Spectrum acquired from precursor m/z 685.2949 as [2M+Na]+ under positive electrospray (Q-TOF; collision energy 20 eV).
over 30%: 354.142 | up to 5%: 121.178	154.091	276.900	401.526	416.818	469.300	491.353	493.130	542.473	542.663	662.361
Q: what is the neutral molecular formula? C17H21N3O4
Give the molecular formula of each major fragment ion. 354.142 C17H21N3NaO4+
